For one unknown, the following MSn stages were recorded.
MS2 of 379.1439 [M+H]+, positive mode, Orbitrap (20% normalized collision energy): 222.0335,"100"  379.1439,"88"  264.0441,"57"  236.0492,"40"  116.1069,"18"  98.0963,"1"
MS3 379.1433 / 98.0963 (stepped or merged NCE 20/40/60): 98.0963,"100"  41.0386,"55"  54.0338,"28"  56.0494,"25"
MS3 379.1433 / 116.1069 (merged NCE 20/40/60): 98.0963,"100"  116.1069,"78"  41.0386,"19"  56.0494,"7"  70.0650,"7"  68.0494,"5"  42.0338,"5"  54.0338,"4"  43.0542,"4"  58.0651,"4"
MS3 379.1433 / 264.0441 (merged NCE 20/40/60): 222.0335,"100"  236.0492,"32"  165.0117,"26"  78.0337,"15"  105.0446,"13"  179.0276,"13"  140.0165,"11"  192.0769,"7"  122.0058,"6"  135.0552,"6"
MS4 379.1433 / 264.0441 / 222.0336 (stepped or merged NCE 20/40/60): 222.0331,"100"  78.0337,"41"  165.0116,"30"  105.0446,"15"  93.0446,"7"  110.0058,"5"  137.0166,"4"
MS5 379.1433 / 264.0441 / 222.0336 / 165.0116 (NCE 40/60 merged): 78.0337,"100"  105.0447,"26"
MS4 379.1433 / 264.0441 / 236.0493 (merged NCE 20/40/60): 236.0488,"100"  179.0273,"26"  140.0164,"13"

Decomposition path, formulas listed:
C17H23N4O4S+, minus C11H11N3O4S gives C6H12N+
C17H23N4O4S+, minus C11H9N3O3S gives C6H14NO+
C17H23N4O4S+, minus C6H13NO gives C11H10N3O3S+, minus C2H2O gives C9H8N3O2S+, minus C2H3NO gives C7H5N2OS+
C17H23N4O4S+, minus C6H13NO gives C11H10N3O3S+, minus CO gives C10H10N3O2S+
- What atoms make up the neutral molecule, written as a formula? C17H22N4O4S
- Assigned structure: CC1CN(C(=O)CSc2ccnc3c2c(=O)n(C)c(=O)n3C)CC(C)O1
